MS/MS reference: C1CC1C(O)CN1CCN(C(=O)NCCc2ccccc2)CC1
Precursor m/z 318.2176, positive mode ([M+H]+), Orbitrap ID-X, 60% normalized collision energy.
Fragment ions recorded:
|peak_mz|Abundance|
|---:|---:|
|44.0494|69|
|56.0493|339|
|68.0492|50|
|69.0696|60|
|70.0649|295|
|82.0649|44|
|84.0679|99|
|85.0758|55|
|97.0758|150|
|98.0962|129|
|99.0914|169|
|105.0696|85|
|110.0962|98|
|124.1118|143|
|153.1384|1000|
|171.1492|62|
